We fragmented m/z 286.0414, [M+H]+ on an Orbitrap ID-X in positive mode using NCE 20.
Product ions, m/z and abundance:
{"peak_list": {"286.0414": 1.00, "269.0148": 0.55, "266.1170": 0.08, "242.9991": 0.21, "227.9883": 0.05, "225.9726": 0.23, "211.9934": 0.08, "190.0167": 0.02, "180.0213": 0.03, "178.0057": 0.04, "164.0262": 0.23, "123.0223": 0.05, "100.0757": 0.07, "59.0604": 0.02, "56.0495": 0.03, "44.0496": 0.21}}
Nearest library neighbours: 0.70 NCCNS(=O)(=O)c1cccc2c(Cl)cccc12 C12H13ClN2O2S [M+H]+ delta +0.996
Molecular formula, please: C11H12ClN3O2S
Any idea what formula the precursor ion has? C11H13ClN3O2S+
Assign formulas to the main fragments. 269.0148 C11H10ClN2O2S+, 242.9991 C9H8ClN2O2S+, 225.9726 C9H5ClNO2S+, 164.0262 C9H7ClN+, 44.0496 C2H6N+
Which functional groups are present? primary amine; sulfonamide; benzene ring; pyridine; aryl chloride
Suggested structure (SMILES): NCCNS(=O)(=O)c1ccc(Cl)c2ccncc12
